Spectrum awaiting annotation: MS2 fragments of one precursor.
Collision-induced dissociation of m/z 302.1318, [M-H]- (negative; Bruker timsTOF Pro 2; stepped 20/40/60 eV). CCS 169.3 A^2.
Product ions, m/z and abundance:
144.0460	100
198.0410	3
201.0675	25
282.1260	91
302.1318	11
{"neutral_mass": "303.1383", "precursor_ion": "C16H17FN3O2-", "fragments": "282.1260 C16H16N3O2-; 201.0675 C11H9N2O2-; 144.0460 C9H6NO-", "neutral_losses": "FH (hydrogen fluoride) to 282.1260", "formula": "C16H18FN3O2", "rdbe": "9", "groups": "amide; secondary amine; benzene ring; pyridine; pyrrolidine", "smiles": "CNCC1CC(F)CN1C(=O)c1cc2ccccc2c(=O)[nH]1", "name": "3-[(2S,4S)-4-fluoro-2-[(methylamino)methyl]pyrrolidine-1-carbonyl]-1,2-dihydroisoquinolin-1-one"}
